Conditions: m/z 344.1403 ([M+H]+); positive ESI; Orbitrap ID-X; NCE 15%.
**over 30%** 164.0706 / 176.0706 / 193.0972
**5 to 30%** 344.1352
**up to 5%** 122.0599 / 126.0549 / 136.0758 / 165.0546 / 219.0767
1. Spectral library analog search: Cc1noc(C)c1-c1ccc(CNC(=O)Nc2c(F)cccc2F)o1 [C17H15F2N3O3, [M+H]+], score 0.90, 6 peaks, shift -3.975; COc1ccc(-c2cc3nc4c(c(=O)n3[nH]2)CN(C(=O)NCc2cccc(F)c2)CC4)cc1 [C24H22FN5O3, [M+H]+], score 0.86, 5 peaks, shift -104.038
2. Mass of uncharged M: 343.1332
3. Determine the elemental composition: C18H18FN3O3
4. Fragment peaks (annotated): 193.0972 C10H13N2O2+; 176.0706 C10H10NO2+; 164.0706 C9H10NO2+
5. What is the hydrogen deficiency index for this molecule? 11
6. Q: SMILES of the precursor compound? Cc1noc(C)c1-c1ccc(CNC(=O)NCc2ccc(F)cc2)o1
